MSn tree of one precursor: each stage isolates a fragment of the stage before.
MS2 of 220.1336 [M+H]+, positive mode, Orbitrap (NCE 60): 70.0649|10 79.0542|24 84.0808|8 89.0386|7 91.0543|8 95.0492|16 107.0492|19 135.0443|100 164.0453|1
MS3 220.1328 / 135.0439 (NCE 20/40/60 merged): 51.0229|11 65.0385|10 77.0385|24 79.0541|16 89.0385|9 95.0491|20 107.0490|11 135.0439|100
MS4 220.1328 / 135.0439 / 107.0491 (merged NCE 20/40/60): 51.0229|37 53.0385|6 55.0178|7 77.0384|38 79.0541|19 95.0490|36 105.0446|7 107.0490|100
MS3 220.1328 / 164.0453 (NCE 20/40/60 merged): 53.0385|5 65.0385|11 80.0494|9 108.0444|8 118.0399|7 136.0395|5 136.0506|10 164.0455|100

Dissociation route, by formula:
C13H18NO2+, minus C5H11N gives C8H7O2+, minus CO gives C7H7O+
Which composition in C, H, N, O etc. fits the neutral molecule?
C13H17NO2
Structure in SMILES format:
O=C(O)c1cccc(CN2CCCCC2)c1
Molecule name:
3-(piperidin-1-ylmethyl)benzoic acid
